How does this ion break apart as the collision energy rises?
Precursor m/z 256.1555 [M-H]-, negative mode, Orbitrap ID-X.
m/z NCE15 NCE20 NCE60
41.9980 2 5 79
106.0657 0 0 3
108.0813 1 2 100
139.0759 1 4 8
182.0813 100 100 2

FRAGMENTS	108.0813 C7H10N-, 41.9980 CNO-
FORMULA	C13H23NO4
SMILES	CC(C)(C)OC(=O)NC(CC1CCCC1)C(=O)O
